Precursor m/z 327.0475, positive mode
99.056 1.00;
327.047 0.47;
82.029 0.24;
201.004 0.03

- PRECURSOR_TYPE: [M+H]+
- Formula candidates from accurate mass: C21H10O2S (+0.2 ppm), C8H9F3N6O3S (-2.1 ppm), C13H14N2O4S2 (+2.2 ppm), C9H10F3N4O4P (+3.2 ppm), C12H9F2N4O3P (+6.7 ppm); 106 CHNOPSFCl formulas within 10 ppm
- Which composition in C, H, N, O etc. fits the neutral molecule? C13H14N2O4S2
- Determine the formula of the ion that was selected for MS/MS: C13H15N2O4S2+
- What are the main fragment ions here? 99.056 C4H7N2O+, 82.029 C4H4NO+
- Key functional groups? amide, sulfone, thioether, benzene ring
- Best-matching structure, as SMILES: Cc1cc(NC(=O)CSc2ccc(S(C)(=O)=O)cc2)on1
- What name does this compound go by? 2-[(4-methanesulfonylphenyl)sulfanyl]-N-(3-methyl-1,2-oxazol-5-yl)acetamide
- MS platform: Bruker timsTOF Pro 2
- Which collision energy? 20 eV
- CCS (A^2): 158.9
